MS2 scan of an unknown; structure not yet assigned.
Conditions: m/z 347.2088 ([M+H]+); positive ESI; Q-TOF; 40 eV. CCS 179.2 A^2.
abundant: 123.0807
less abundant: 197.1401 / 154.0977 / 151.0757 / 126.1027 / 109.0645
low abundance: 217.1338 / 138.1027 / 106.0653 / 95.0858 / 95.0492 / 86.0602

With [M+H]+ as the ion type, we get M = 347.2088 - 1.0073 = 346.2015.
Exam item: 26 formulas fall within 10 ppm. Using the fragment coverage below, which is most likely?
C15H27FN4O4 -0.3 ppm, 97%
C11H26N10OS +1.0 ppm, 97%
C18H26N4O3 +3.0 ppm, 100%
C12H27N8O2P +6.0 ppm, 100%
C11H23FN10O2 +7.4 ppm, 100%
Tied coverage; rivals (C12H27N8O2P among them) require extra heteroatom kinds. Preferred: C18H26N4O3, +3.0 ppm, RDBE 8.
Going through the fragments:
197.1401 C9H17N4O+, loss of C9H10O2
154.0977 C7H12N3O+, loss of C11H15NO2
151.0757 C9H11O2+, loss of C9H16N4O
126.1027 C6H12N3+, loss of C12H15NO3
123.0807 C8H11O+, loss of C10H16N4O2
Assigned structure CCCc1n[nH]c(C2CN(C(=O)C(C)c3cc(C)oc3C)CCO2)n1; molecular formula C18H26N4O3.
Chiral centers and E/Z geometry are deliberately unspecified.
